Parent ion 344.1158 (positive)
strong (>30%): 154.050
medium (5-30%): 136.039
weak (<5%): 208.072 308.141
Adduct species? [M+H]+
Possible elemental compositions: C8H16ClF2N9O2 (+0.5 ppm), C18H18ClN3O2 (-0.7 ppm), C9H22N5O5PS (+1.7 ppm), C12H19F2NO8 (+1.9 ppm), C15H19ClFN3O3 (-4.0 ppm); 30 CHNOPSFCl formulas within 5 ppm
Which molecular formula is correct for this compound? C18H18ClN3O2
What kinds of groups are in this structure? amide, aniline nitrogen, benzene ring, pyridine, aryl chloride
Candidate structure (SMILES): Cn1cccc(C(=O)N2CCN(C3CC3)c3ccc(Cl)cc32)c1=O
MS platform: Orbitrap ID-X
Energy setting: NCE 30%
